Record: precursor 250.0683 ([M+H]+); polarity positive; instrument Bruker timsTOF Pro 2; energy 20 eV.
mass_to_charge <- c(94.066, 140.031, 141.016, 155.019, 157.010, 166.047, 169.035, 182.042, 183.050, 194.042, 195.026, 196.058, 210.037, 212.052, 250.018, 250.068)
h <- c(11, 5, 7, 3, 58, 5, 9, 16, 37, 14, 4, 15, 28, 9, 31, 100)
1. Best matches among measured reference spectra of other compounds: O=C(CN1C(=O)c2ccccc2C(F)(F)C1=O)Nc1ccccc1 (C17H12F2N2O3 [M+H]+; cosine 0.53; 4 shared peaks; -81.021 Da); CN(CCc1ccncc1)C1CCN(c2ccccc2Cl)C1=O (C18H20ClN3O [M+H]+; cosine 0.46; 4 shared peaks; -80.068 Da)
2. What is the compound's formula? C13H9F2NO2
3. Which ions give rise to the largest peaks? 210.037 C10H6F2NO2+; 196.058 C10H8F2NO+; 183.050 C9H7F2NO+; 182.042 C9H6F2NO+; 157.010 C7H3F2O2+
4. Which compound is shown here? 2,4-difluoro-6-hydroxy-N,N-bis(prop-2-yn-1-yl)benzamide
5. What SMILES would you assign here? C#CCN(CC#C)C(=O)c1c(O)cc(F)cc1F
